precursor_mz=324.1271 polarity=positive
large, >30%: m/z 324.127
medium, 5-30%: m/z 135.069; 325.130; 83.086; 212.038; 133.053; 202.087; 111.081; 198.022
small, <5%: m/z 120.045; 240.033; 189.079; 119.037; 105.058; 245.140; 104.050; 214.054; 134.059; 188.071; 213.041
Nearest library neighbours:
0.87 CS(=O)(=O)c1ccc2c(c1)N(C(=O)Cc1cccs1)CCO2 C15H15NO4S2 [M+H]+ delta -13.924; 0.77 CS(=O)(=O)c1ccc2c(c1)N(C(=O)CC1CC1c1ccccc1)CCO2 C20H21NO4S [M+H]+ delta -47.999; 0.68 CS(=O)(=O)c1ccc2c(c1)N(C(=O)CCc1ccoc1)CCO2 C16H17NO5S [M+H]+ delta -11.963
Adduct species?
[M+H]+
Molecular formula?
C16H21NO4S
Annotate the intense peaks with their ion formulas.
212.038 C9H10NO3S+, 202.087 C12H12NO2+, 135.069 C8H9NO+, 133.053 C8H7NO+, 83.086 C6H11+
Lost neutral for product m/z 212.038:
C7H12O
Which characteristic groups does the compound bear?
amide, sulfone, benzene ring
Structure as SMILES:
C=C(C)CC(C)C(=O)N1CCOc2ccc(S(C)(=O)=O)cc21
Instrument:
Bruker timsTOF Pro 2
Which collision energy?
20/40/60 eV combined
Collision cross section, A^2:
175.5
